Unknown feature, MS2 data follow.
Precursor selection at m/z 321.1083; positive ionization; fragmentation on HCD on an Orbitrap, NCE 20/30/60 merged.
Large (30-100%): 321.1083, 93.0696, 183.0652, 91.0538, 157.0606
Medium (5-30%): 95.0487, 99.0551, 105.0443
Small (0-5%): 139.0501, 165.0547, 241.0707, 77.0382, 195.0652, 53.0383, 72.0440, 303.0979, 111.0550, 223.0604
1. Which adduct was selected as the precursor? [M+H]+
2. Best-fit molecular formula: C15H16N2O6
3. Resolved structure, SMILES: Cc1cc(NC(=O)COC(=O)C2C3CC4OC(=O)C2C4C3)no1
